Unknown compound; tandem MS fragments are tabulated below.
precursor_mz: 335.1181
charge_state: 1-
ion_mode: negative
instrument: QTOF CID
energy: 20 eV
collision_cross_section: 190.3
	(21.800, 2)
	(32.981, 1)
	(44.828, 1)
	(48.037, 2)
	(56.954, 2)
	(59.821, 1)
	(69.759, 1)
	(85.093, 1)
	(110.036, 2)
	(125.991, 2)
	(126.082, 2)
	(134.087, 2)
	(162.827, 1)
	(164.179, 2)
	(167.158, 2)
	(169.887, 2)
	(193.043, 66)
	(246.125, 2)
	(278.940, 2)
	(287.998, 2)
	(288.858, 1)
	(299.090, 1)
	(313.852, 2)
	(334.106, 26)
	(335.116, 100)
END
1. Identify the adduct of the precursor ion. [M-H]-
2. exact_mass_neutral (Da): 336.1256
3. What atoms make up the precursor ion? C15H19N4O3S-
4. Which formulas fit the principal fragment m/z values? 193.043 C9H9N2OS-
5. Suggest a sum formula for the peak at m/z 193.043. C9H9N2OS-
6. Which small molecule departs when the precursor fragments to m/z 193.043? C6H10N2O2
7. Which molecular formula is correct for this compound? C15H20N4O3S
8. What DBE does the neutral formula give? 8
9. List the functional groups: amide, thiazole
10. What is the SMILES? Cc1nc(-c2c(C)noc2C)sc1C(=O)NC(C)(C)CC(N)=O
